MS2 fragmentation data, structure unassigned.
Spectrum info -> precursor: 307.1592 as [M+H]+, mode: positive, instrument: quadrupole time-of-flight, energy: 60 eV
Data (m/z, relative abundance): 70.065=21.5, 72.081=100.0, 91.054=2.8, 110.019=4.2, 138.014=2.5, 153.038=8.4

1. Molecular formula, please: C15H22N4OS
2. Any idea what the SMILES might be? CCc1sc(C(=O)Nc2cnn(CCN(C)C)c2)cc1C
